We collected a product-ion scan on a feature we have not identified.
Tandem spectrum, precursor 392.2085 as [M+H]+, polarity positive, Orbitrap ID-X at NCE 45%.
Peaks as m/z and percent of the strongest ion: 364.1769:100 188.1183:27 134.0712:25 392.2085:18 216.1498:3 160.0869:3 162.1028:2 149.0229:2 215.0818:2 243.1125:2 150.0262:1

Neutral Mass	391.2008
Precursor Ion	C22H26N5O2+
Fragments	364.1769 C20H22N5O2+; 188.1183 C11H14N3+; 134.0712 C7H8N3+
Neutral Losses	C2H4 (ethylene) to 364.1769
Formula	C22H25N5O2
Rdbe	13
Groups	imide, urea, benzene ring, piperidine, pyrimidine
Name	1-[1-(6-cyclobutylpyrimidin-4-yl)piperidin-4-yl]-3-phenylimidazolidine-2,4-dione
Smiles	O=C1CN(C2CCN(c3cc(C4CCC4)ncn3)CC2)C(=O)N1c1ccccc1
